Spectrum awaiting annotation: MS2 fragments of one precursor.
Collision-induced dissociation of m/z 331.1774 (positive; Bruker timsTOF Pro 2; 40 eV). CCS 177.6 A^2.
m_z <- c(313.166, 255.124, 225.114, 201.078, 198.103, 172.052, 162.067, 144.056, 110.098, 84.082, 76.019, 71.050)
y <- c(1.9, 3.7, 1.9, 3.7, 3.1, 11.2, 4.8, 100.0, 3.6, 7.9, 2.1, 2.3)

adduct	[M+H]+
neutral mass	330.1692
formula	C17H22N4O3
rdbe	9
smiles	COCC1CN(C(=O)c2cc(-n3cccn3)ccn2)CC(C)(C)O1
